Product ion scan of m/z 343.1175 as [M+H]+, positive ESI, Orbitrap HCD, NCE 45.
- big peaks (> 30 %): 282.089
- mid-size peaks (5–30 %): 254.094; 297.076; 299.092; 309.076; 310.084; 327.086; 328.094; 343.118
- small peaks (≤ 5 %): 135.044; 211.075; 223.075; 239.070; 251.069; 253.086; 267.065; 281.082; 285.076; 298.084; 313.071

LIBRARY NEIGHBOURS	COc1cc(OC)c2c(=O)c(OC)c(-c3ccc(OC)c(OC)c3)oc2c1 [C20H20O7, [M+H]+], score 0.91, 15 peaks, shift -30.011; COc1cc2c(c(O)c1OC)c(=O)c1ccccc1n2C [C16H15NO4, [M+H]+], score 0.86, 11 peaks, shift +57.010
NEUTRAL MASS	342.1103
FORMULA	C19H18O6
NP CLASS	Shikimates and Phenylpropanoids > Flavonoids > Flavonols
SMILES	COc1ccc(-c2oc3cc(OC)cc(OC)c3c(=O)c2OC)cc1
NAME	Tetramethylkaempferol
